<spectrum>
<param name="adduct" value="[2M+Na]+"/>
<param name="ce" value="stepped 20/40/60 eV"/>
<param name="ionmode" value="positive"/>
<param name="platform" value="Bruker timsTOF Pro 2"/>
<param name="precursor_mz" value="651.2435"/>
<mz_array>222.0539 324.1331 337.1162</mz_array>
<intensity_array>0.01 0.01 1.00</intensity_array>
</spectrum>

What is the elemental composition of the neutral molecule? C17H18N2O4. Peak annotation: 337.1162 C17H18N2NaO4+. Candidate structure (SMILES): c12ccccc1cc(OCC(=O)N1CCOC(C(N)=O)C1)cc2.
